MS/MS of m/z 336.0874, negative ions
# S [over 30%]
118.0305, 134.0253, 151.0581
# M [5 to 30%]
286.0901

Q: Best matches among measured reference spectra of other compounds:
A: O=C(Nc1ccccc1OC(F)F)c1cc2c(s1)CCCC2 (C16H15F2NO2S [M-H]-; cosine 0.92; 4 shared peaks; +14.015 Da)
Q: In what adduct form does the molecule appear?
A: [M-H]-
Q: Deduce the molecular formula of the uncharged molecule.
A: C17H17F2NO2S
Q: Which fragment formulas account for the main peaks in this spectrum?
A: 286.0901 C16H16NO2S-; 134.0253 C7H4NO2-
Q: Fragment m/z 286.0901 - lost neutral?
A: CF2
Q: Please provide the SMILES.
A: O=C(Nc1ccccc1OC(F)F)c1cc2c(s1)CCCCC2
Q: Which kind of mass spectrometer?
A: Bruker timsTOF Pro 2
Q: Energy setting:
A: 40 eV
Q: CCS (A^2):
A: 179.1
